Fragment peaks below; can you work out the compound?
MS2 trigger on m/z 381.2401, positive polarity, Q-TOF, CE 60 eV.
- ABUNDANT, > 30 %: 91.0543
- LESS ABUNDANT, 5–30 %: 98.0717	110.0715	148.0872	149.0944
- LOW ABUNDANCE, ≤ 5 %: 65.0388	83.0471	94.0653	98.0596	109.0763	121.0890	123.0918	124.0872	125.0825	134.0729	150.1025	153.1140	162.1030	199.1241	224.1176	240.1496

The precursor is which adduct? [M+H]+. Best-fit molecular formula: C21H28N6O. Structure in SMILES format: c1(Cn2nc(C)c(C3COCCN3Cc3n[nH]c(CC)n3)c2C)ccccc1.
